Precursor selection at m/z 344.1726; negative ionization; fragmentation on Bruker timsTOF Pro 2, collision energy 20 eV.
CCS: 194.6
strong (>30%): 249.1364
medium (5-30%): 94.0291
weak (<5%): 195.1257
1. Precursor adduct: [M-H]-
2. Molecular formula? C17H23N5O3
3. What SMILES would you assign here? CCCc1n[nH]c(C2CN(C(=O)CCn3ccccc3=O)CCO2)n1
